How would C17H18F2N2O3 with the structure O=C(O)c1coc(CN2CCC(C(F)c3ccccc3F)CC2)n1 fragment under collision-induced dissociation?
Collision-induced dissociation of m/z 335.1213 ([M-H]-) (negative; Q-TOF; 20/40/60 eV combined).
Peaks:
mzs: [97.041,177.058,223.086,271.125,291.133,335.122]
intensities: [18,5,5,4,100,31]
assignment: ["C4H5N2O-",null,null,"C16H16FN2O-","C16H17F2N2O-","C17H17F2N2O3-"]
CCS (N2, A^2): 188.5
